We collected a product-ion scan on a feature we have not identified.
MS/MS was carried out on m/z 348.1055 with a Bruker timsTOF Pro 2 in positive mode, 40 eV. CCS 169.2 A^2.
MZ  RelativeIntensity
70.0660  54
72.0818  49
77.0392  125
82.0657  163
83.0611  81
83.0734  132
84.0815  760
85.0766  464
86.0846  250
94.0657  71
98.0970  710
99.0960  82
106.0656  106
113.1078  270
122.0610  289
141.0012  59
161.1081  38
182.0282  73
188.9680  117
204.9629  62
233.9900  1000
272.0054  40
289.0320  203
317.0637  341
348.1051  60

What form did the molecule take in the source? [M+H]+
Characteristic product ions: 77.0392 = phenyl
Molecular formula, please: C13H21N3O4S2
Substructures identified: tertiary amine; sulfonamide; benzene ring; pyrrolidine
Please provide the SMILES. CNS(=O)(=O)c1ccccc1S(=O)(=O)N1CCC(N(C)C)C1
Record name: 2-{[3-(dimethylamino)pyrrolidin-1-yl]sulfonyl}-N-methylbenzene-1-sulfonamide
